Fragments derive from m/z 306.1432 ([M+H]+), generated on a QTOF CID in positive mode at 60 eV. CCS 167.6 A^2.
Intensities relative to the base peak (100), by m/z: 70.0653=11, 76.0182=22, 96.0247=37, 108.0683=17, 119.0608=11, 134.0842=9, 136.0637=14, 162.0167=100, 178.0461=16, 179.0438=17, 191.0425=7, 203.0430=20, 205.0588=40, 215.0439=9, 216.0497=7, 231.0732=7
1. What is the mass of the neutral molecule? 305.1351
2. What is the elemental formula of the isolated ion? C13H19F3N3O2+
3. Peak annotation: 205.0588 C8H8F3N2O+, 203.0430 C8H6F3N2O+, 179.0438 C6H6F3N2O+, 162.0167 C6H3F3NO+, 76.0182 C5H2N+
4. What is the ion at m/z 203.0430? C8H6F3N2O+
5. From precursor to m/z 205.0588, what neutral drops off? C5H11NO
6. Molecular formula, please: C13H18F3N3O2
7. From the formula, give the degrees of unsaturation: 5
8. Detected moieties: methoxy, tertiary amine, aniline nitrogen, pyridine, piperazine, trifluoromethyl
9. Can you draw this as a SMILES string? COCCN1CCN(c2ccc(OC(F)(F)F)cn2)CC1
10. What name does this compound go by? 1-(2-methoxyethyl)-4-[5-(trifluoromethoxy)pyridin-2-yl]piperazine
